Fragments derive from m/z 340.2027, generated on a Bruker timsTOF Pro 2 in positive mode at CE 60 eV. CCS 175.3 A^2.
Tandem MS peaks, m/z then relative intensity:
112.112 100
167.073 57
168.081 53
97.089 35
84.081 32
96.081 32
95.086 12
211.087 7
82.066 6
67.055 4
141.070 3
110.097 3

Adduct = [M+H]+
Formula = C20H25N3O2
Rdbe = 10
Smiles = CC(C)(O)C1CCCN1C(=O)NCc1cccc(-c2ccccn2)c1
